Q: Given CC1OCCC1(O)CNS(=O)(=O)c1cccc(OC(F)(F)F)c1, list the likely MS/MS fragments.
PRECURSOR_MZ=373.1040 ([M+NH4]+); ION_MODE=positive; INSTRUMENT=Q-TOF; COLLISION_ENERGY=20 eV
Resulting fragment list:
85.0651 (33) | 97.0651 (100) | 224.9828 (11) | 254.0096 (80) |
294.0407 (20) | 320.0542 (4) | 338.0668 (53)
CCS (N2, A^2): 255.4
